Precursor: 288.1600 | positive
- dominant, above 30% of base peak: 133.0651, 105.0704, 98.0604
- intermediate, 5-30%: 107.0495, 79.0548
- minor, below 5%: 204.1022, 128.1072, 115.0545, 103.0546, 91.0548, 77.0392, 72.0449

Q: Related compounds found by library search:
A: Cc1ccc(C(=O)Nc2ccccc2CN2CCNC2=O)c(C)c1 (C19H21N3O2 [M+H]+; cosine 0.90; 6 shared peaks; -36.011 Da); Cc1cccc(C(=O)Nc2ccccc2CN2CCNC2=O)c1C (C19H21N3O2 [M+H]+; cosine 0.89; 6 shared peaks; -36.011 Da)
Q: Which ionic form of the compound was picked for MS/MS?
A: [M+H]+
Q: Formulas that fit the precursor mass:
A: C12H24F3NOS (-1.2 ppm), C17H21NO3 (+2.0 ppm), C7H22FN7O2S (-4.3 ppm); 16 CHNOPSFCl formulas within 10 ppm
Q: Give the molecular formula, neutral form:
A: C17H21NO3
Q: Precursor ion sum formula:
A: C17H22NO3+
Q: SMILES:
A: O=C(C1CCc2ccccc2O1)N1CCOCC12CCC2
Q: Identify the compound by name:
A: 5-(3,4-dihydro-2H-1-benzopyran-2-carbonyl)-8-oxa-5-azaspiro[3.5]nonane
Q: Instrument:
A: Bruker timsTOF Pro 2
Q: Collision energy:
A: 40 eV
Q: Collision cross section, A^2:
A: 167.8
